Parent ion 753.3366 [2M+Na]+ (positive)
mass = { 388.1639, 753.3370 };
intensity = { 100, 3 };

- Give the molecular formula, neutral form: C21H23N3O3
- Top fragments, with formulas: 388.1639 C21H23N3NaO3+
- Instrument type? Bruker timsTOF Pro 2
- Which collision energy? 20 eV
- CCS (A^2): 258.5
